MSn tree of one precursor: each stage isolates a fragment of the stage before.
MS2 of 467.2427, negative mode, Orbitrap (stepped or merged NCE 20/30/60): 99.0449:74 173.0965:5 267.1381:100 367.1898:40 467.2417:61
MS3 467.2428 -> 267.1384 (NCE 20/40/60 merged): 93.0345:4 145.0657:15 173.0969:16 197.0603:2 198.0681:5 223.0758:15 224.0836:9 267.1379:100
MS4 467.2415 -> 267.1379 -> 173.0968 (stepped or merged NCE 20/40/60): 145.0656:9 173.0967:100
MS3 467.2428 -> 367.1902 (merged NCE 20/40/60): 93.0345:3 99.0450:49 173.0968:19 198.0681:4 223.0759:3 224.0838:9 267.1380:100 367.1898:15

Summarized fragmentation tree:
C28H35O6- -(C10H16O4)-> C18H19O2- -(C6H6O)-> C12H13O-
C28H35O6- -(C5H8O2)-> C23H27O4-
Adduct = [M-H]-
Formula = C28H36O6
Class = Diphenylmethanes
Smiles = CCC(C)(Oc1ccc(C2(c3ccc(OC(C)(CC)C(=O)O)cc3)CCCCC2)cc1)C(=O)O
Name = clinofibrate
